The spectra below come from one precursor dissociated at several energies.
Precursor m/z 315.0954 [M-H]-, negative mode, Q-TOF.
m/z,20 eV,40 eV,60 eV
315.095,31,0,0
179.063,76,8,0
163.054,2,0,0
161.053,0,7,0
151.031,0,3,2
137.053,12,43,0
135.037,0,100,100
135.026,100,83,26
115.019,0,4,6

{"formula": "C17H14F2N2O2", "smiles": "O=C1CCN(C(=O)Cc2cccc(F)c2)c2ccc(F)cc2N1", "name": "8-fluoro-5-[2-(3-fluorophenyl)acetyl]-2,3,4,5-tetrahydro-1H-1,5-benzodiazepin-2-one"}
